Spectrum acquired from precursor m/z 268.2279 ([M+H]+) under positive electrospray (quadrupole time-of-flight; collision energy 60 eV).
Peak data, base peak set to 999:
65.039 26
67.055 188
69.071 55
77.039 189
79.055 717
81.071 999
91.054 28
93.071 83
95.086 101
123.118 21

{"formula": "C16H29NO2", "fragments": "95.086 C7H11+, 93.071 C7H9+, 81.071 C6H9+, 79.055 C6H7+, 77.039 C6H5+, 69.071 C5H9+, 67.055 C5H7+", "smiles": "CC1(C)C2CCCC2C1NCC(CO)C1CCOC1"}
